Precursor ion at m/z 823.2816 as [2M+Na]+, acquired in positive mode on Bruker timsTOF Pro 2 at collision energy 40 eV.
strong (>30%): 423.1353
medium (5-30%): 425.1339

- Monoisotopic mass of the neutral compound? 400.1457
- What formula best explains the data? C21H24N2O4S
- What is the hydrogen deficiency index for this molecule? 11
